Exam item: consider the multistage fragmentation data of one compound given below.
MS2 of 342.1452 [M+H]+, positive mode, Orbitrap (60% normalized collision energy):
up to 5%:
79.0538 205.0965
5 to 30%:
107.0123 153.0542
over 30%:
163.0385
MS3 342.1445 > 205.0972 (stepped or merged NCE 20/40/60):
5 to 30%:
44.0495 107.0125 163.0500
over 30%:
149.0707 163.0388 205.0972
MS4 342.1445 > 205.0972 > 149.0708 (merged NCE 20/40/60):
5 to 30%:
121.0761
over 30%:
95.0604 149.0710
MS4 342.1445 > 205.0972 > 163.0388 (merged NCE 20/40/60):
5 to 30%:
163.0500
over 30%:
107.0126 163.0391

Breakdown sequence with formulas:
C18H20N3O4+ -(C7H7NO2)-> C11H13N2O2+ -(C3H4O)-> C8H9N2O+
1. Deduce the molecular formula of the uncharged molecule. C18H19N3O4
2. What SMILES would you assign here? Cc1ccc(C(=O)NCCNC(=O)c2ccc3c(c2)OCCO3)cn1
